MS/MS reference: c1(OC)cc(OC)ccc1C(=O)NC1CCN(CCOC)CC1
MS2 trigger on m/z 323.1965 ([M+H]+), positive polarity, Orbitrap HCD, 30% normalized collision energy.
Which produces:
strong (>30%): 165.0546
medium (5-30%): 323.1978 248.1290 142.1226
